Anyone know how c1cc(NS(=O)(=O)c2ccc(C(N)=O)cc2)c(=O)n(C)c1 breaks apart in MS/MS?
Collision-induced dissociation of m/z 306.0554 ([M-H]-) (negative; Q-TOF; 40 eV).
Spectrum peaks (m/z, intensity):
MAJOR (over 30%): [120.045 123.057 136.040 184.007]
MODERATE (5 to 30%): [93.033 108.033 199.074 215.080 226.061 227.070]
MINOR (up to 5%): [118.029 141.000 198.065 200.057 214.098 242.094]
CCS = 171.8
